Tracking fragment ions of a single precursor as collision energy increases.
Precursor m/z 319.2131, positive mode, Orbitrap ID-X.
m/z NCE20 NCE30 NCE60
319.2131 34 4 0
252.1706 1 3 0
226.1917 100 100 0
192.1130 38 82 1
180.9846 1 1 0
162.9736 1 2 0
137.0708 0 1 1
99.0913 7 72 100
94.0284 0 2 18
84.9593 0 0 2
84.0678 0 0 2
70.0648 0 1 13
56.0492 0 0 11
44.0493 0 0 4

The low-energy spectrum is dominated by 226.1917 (C12H24N3O+), the high-energy spectrum by 99.0913 (C5H11N2+).
Note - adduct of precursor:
[M+H]+
Formula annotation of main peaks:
226.1917 C12H24N3O+; 192.1130 C10H14N3O+; 99.0913 C5H11N2+; 94.0284 C5H4NO+; 70.0648 C4H8N+; 56.0492 C3H6N+
From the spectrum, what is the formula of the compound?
C17H26N4O2
Best-matching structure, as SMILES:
CC1CCCCN1C(=O)CN1CCN(C(=O)c2ccc[nH]2)CC1
